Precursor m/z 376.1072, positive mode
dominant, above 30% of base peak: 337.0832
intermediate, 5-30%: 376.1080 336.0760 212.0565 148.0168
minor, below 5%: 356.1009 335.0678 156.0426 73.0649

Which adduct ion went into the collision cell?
[M+Na]+
Formula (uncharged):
C19H16FN3O3
Which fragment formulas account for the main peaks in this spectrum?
337.0832 C16H13FN3NaO3+, 336.0760 C16H12FN3NaO3+, 148.0168 C6H4FNNaO+
Proposed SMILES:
C#CCOc1ccc(F)cc1NCc1nnc(-c2ccccc2OC)o1
Name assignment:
5-fluoro-N-{[5-(2-methoxyphenyl)-1,3,4-oxadiazol-2-yl]methyl}-2-(prop-2-yn-1-yloxy)aniline
Which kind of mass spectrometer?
Bruker timsTOF Pro 2
Energy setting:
20/40/60 eV combined
Collision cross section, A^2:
190.9
